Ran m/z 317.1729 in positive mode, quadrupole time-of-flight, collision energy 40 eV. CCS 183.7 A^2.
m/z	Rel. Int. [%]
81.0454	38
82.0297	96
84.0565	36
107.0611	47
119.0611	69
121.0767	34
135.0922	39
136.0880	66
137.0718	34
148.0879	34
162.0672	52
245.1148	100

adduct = [M+H]+
candidate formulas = C15H20N6O2 (+2.7 ppm), C20H22F2O (+5.5 ppm), C19H24O4 (-5.8 ppm), C10H26FN4O4P (-6.2 ppm), C12H26F2N2O3S (+7.6 ppm); 33 CHNOPSFCl formulas within 10 ppm
formula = C15H20N6O2
smiles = Cn1nncc1C(=O)NC1CCOC1c1cnn(CC2CC2)c1
